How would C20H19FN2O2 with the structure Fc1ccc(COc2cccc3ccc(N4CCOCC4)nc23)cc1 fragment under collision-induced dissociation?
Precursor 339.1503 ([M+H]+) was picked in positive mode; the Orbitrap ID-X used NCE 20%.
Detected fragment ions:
**ABUNDANT (over 30%)** 109.0448 339.1504
**LESS ABUNDANT (5 to 30%)** 229.0973 230.1050
**LOW ABUNDANCE (up to 5%)** 319.1443
